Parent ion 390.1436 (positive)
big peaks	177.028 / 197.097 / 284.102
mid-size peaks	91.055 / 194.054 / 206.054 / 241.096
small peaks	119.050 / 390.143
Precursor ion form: [M+H]+
Determine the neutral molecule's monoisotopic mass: 389.1351
Which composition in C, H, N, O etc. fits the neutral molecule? C20H18F3N3O2
Fragmentation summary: 284.102 C13H13F3N3O+, 206.054 C7H7F3N3O+, 194.054 C6H7F3N3O+, 177.028 C6H4F3N2O+, 119.050 C8H7O+
Structure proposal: O=C(NCc1ccccc1OCc1ccccc1)c1cnn(CC(F)(F)F)c1
Instrument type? Bruker timsTOF Pro 2
CE: 20 eV
